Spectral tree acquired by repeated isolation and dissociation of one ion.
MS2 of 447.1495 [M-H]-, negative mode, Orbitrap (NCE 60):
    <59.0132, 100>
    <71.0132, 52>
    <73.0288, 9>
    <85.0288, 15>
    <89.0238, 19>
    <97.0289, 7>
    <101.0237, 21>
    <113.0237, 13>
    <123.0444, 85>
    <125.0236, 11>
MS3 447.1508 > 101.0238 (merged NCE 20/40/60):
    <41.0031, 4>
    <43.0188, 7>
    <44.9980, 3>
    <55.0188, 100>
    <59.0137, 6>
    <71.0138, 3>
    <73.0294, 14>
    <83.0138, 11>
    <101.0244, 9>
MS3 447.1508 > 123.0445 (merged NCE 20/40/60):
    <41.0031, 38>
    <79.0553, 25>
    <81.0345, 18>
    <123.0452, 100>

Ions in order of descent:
C19H27O12- -(C15H22O9)-> C4H5O3-
C19H27O12- -(C12H20O10)-> C7H7O2-
Q: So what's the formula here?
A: C19H28O12
Q: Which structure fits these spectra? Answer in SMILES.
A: Cc1cc(O)cc(OC2OC(COC3OC(CO)C(O)C(O)C3O)C(O)C(O)C2O)c1
Q: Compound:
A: Orcinol gentiobioside
